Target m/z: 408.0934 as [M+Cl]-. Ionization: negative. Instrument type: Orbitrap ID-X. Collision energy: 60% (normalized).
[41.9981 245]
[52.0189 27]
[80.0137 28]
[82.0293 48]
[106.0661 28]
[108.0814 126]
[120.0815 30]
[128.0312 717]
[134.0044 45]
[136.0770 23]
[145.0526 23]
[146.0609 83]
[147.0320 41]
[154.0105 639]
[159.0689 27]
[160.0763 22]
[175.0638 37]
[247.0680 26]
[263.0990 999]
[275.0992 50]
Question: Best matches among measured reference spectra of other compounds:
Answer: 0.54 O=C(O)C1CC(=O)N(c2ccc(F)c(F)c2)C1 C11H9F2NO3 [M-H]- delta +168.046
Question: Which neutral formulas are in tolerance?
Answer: C19H17F2N3O3 (+0.5 ppm), C13H22ClF6NO2 (-0.9 ppm), C12H17F2N9OS (-1.3 ppm), C16H21ClF5NO (+2.2 ppm), C11H24N3O9P (-2.7 ppm); 51 CHNOPSFCl formulas within 5 ppm
Question: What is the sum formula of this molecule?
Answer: C19H17F2N3O3
Question: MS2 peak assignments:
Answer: 154.0105 C7H2F2NO-, 128.0312 C6H4F2N-, 41.9981 CNO-
Question: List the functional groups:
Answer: amide; ketone; benzene ring; aryl fluoride; alkyne
Question: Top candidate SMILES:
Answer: C#CCNC(=O)C(=O)c1c(C)c(C(=O)Nc2ccc(F)c(F)c2)n(C)c1C
Question: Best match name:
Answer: GLP-26
